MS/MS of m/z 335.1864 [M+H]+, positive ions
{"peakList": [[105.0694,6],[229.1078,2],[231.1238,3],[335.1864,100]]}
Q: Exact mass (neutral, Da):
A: 334.1794
Q: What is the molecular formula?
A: C20H22N4O
Q: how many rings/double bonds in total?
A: 12
Q: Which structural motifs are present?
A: benzene ring; morpholine
Q: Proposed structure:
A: Cc1ccc(CNc2nnc(N3CCOCC3)c3ccccc23)cc1
Q: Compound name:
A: N-[(4-METHYLPHENYL)METHYL]-4-(MORPHOLIN-4-YL)PHTHALAZIN-1-AMINE
Q: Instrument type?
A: Orbitrap ID-X
Q: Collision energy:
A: NCE 20
